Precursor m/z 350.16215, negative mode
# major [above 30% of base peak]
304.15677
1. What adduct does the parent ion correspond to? [M+HCOO]-
2. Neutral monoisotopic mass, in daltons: 305.1640
3. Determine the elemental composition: C18H19N5
4. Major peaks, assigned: 304.15677 C18H18N5-
5. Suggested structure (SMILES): c1cc(NCc2ccc(C3CCC3)nc2)cc(-c2ncn[nH]2)c1
6. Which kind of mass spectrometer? Orbitrap ID-X
7. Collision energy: NCE 15
